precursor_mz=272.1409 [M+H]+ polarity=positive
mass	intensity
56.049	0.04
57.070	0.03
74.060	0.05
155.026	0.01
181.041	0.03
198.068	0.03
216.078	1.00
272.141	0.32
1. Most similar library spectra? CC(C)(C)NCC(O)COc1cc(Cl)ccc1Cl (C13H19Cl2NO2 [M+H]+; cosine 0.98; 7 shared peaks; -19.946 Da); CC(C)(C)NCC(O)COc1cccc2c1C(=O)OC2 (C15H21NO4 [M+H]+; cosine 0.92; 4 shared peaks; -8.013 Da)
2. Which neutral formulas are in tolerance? C13H22NO3P (-0.4 ppm), C14H22ClNO2 (-1.0 ppm), C9H23Cl2N5 (+2.1 ppm), C10H20F3N3S (+2.3 ppm), C10H23FNO4P (-4.6 ppm); 10 CHNOPSFCl formulas within 5 ppm
3. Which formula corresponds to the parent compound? C14H22ClNO2
4. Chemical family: Benzenoids / Phenol ethers
5. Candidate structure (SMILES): Cc1ccc(Cl)c(OCC(O)CNC(C)(C)C)c1
6. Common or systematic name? Bupranolol
7. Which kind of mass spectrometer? Orbitrap ID-X
8. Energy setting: NCE 20
